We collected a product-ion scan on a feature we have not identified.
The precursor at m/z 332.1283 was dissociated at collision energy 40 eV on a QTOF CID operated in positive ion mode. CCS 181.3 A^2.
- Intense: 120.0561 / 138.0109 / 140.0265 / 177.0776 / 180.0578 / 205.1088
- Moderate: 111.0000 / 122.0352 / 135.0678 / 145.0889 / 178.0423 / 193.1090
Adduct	[M+H]+
Neutral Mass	331.1200
Fragments	180.0578 C10H11ClN+; 177.0776 C8H9N4O+; 140.0265 C7H7ClN+
Formula	C16H18ClN5O
Rdbe	10
Name	6-{[1-(4-chlorophenyl)pyrrolidin-3-yl]amino}-N-methylpyridazine-3-carboxamide
Smiles	CNC(=O)c1ccc(NC2CCN(c3ccc(Cl)cc3)C2)nn1
